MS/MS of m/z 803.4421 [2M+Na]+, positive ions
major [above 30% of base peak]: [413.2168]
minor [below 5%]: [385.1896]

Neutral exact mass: 390.2267. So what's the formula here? C20H30N4O4. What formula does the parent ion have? C40H60N8NaO8+. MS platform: Bruker timsTOF Pro 2. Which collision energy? 60 eV. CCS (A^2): 288.1.
